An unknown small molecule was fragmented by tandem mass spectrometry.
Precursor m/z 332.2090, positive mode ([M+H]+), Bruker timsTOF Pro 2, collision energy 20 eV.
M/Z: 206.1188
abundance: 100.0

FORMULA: C17H25N5O2
SMILES: Cc1cc(C(=O)NC(C)c2ncnn2C)c(C)n1C1CCCOC1
NAME: 2,5-dimethyl-N-[1-(1-methyl-1H-1,2,4-triazol-5-yl)ethyl]-1-(oxan-3-yl)-1H-pyrrole-3-carboxamide
